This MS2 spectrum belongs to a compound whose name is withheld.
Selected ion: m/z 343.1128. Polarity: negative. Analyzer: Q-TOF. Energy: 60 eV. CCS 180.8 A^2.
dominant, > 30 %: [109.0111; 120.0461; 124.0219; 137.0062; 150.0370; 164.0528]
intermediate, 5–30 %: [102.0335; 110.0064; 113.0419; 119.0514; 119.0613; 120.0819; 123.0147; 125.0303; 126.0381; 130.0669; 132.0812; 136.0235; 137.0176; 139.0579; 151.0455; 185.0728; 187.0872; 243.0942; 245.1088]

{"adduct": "[M-H]-", "formula": "C18H20N2O3S", "smiles": "O=C(O)c1ccc(C(=O)NCCCc2nc3c(s2)CCCC3)cc1"}
